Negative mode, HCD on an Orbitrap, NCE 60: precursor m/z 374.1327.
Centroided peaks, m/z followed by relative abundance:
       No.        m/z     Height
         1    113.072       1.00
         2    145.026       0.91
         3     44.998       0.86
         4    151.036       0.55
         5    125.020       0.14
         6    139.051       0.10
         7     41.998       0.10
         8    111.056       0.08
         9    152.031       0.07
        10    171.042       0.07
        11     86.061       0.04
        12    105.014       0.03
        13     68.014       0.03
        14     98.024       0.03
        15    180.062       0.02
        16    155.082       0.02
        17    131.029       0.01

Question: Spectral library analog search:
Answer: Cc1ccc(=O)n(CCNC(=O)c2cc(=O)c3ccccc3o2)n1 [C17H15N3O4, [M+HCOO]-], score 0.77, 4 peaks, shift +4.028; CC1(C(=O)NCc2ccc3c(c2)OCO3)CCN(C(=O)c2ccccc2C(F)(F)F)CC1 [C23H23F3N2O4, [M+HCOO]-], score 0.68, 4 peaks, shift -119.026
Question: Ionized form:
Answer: [M+HCOO]-
Question: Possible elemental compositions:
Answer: C13H15N9O2 (-1.1 ppm), C15H18F3N3O2 (-1.9 ppm), C12H19N5O6 (+2.9 ppm), C17H22ClF2NO (-4.0 ppm); 24 CHNOPSFCl formulas within 5 ppm
Question: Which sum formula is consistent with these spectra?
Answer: C15H18F3N3O2
Question: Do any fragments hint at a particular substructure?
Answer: 41.998 = cyanate
Question: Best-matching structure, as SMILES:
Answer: NC(CC(=O)NCC(=O)NC1CC1)Cc1cc(F)c(F)cc1F
